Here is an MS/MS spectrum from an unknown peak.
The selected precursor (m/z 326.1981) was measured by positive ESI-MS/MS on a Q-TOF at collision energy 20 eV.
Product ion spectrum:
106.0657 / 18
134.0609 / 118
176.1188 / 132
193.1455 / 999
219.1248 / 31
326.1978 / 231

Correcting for [M+H]+, the parent compound comes out at 326.1981 - 1.0073 = 325.1908 Da.
Of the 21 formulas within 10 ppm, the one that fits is C18H23N5O (+1.7 ppm, RDBE 10).
Fragment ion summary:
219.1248 C11H15N4O+, loss of C7H9N
193.1455 C10H17N4+, loss of C8H7NO
176.1188 C10H14N3+, loss of C8H10N2O
134.0609 C8H8NO+, loss of C10H16N4
Fragments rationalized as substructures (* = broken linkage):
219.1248 *C(=O)N1CCCC1c1ccc(N(C)C)nn1
193.1455 *N1CCCC1c1ccc(N(C)C)nn1
176.1188 *CCCC(*)c1ccc(N(C)C)nn1
134.0609 *C(=O)c1cc[nH]c1C1CC1
It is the C18H23N5O compound drawn as O=C(c1cc[nH]c1C1CC1)N1CCCC1c1ccc(N(C)C)nn1.
